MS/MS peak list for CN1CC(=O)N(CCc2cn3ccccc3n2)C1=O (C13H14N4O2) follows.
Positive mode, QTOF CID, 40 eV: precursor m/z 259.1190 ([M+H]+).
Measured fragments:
> 78.033 0.04
> 131.061 0.02
> 132.068 0.17
> 145.076 1.00
> 188.082 0.06
> 259.119 0.03
